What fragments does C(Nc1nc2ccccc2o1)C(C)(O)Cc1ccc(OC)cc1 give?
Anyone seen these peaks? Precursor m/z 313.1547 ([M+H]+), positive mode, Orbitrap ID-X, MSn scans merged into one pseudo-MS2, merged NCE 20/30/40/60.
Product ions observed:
# tall [over 30%]
65.0384	78.0463	91.0541	103.0541	121.0646	131.0490	146.0725	147.0551	161.0959
# medium [5 to 30%]
51.0229	77.0385	90.0337	95.0490	115.0541	145.0647	295.1443
